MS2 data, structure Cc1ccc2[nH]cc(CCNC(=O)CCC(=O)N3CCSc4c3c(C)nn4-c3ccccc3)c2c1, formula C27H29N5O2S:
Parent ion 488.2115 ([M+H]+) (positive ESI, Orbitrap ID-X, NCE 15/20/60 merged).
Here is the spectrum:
158.0963|100 C11H12N+, 232.0902|95 C12H14N3S+, 257.1283|45 C15H17N2O2+
314.0958|29 C16H16N3O2S+, 129.0478|23 C5H9N2S+, 488.2106|10 C27H30N5O2S+
143.0728|7 C10H9N+, 139.0323|4 C6H7N2S+, 69.0444|3 C3H5N2+
61.0104|3 C2H5S+, 142.0319|3 C6H8NOS+, 244.0544|2 C12H10N3OS+
